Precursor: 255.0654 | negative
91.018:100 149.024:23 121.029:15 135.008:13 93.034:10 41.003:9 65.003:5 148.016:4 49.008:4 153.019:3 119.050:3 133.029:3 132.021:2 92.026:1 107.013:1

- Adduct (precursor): [M-H]-
- Formulas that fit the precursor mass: C9H13N4O3P (+0.6 ppm), C10H21ClOS2 (+1.7 ppm), C8H9FN6O3 (+2.6 ppm), C15H12O4 (-3.4 ppm), C6H14FN4O4P (-3.9 ppm); 15 CHNOPSFCl formulas within 5 ppm
- Give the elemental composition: C15H12O4
- Peak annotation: 149.024 C8H5O3-; 148.016 C8H4O3-; 135.008 C7H3O3-; 121.029 C7H5O2-; 119.050 C8H7O-; 93.034 C6H5O-; 91.018 C6H3O-; 41.003 C2HO-
- What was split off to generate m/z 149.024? C7H6O
- What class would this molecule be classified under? Phenylpropanoids and polyketides > Isoflavonoids > Isoflavans
- Classification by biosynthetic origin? Shikimates and Phenylpropanoids > Isoflavonoids > Isoflavanones
- Annotated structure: O=C1c2ccc(O)cc2OCC1c1ccc(O)cc1
- Identify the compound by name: dihydrodaidzein
- Which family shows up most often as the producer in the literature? Fabaceae
- Instrument: Orbitrap ID-X
- Collision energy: 60% (normalized)
